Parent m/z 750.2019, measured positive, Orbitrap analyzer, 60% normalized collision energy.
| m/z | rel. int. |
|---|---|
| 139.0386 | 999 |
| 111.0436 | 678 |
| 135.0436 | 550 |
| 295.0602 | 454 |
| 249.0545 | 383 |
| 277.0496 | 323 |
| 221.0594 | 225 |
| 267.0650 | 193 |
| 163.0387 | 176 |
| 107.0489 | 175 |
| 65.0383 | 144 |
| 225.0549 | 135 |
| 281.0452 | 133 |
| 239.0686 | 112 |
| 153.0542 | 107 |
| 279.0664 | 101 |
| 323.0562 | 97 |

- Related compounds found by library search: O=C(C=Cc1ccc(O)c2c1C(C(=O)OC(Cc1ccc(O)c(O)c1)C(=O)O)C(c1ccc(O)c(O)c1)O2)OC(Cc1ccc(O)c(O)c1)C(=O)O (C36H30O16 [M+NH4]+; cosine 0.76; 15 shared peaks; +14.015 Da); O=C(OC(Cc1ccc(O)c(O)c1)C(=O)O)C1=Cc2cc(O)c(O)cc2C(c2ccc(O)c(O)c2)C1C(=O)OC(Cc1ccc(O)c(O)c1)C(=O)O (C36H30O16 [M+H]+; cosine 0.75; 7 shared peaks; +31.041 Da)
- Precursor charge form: [M+NH4]+
- Neutral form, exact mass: 732.1690
- Neutral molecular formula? C37H32O16
- Which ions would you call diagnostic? 163.0387 = caffeoyl acylium, 107.0489 = hydroxybenzyl
- Chemotaxonomic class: 2-arylbenzofuran flavonoids
- List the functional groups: carboxylic acid; ester; phenol; methoxy; benzene ring
- Name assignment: 9''-Methyl salvianolate B
- What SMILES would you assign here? COC(=O)C(Cc1ccc(O)c(O)c1)OC(=O)C1c2c(C=CC(=O)OC(Cc3ccc(O)c(O)c3)C(=O)O)ccc(O)c2OC1c1ccc(O)c(O)c1
